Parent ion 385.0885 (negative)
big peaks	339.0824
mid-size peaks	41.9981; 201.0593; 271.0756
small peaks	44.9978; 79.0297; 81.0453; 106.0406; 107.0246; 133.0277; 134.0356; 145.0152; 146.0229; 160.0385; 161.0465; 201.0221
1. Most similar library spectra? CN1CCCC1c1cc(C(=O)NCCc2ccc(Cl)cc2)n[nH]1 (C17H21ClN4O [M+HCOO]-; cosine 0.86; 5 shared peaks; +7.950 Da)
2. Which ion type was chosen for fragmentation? [M+HCOO]-
3. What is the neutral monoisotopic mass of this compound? 340.0902
4. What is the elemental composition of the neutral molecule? C15H15ClF2N4O
5. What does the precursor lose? CH2O2 (formic acid from the adduct) to 339.0824
6. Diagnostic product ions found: 41.9981 = cyanate
7. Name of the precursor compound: 3-(4-chlorophenyl)-N-[5-(difluoromethyl)-1-methyl-1H-pyrazol-4-yl]azetidine-1-carboxamide
8. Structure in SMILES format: Cn1ncc(NC(=O)N2CC(c3ccc(Cl)cc3)C2)c1C(F)F
9. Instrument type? Orbitrap ID-X
10. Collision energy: stepped or merged NCE 15/20/60
